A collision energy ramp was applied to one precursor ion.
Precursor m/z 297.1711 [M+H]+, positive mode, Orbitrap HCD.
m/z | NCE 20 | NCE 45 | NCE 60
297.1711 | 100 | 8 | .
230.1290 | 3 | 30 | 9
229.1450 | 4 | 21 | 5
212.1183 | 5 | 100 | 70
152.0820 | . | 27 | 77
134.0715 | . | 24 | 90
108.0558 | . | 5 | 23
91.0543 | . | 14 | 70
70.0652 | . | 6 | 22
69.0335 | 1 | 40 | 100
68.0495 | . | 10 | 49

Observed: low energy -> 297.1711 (C17H21N4O+) base peak; high energy -> 69.0335 (C4H5O+) base peak.
1. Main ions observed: 229.1450 C13H17N4+, 212.1183 C13H14N3+, 134.0715 C7H8N3+, 108.0558 C5H6N3+, 91.0543 C7H7+, 70.0652 C4H8N+, 69.0335 C4H5O+, 68.0495 C4H6N+
2. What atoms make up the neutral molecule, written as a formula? C17H20N4O
3. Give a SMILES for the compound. O=C(NC1CCc2nnc(Cc3ccccc3)n2C1)C1CC1
